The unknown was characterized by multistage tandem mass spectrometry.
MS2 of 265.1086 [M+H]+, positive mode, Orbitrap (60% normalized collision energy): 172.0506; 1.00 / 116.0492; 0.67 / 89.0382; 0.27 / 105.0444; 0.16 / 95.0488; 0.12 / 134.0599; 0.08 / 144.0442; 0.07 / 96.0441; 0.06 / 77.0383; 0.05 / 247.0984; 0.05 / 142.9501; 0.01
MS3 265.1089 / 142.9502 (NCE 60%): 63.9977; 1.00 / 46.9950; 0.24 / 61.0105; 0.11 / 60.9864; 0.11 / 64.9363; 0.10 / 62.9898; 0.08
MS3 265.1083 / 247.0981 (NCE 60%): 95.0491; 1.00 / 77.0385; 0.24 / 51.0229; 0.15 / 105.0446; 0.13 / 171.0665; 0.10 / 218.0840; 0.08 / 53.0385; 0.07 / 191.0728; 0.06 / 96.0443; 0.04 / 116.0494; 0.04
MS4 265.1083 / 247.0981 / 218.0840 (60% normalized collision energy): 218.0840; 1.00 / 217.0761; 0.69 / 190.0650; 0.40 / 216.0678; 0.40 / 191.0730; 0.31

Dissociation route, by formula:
C15H13N4O+, minus H2O gives C15H11N4+, minus HN2 gives C15H10N2+
formula: C15H12N4O
smiles: O=C(Nc1ccccc1)c1cn[nH]c1-c1ccccn1
